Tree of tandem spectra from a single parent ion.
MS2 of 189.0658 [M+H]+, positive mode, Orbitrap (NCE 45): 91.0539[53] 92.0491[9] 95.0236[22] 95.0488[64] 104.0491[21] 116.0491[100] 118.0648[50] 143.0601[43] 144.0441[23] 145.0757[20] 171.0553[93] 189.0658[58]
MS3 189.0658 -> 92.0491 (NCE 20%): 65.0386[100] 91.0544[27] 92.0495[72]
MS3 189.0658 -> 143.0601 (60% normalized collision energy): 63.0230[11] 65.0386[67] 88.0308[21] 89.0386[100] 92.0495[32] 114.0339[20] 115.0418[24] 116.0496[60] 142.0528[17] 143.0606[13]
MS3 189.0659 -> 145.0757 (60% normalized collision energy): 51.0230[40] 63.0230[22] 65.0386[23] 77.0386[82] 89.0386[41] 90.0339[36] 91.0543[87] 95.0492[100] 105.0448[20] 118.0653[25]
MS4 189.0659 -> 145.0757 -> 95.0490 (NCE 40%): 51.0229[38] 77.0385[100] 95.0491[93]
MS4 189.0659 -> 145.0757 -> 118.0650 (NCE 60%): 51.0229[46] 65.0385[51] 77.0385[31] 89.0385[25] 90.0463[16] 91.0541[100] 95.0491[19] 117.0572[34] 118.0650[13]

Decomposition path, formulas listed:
C10H9N2O2+ -(CH2O2)-> C9H7N2+
C10H9N2O2+ -(CO2)-> C9H9N2+ -(CHN)-> C8H8N+
Deduce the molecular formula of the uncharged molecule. C10H8N2O2. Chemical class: Azoles. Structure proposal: O=C(O)c1ccnn1-c1ccccc1.
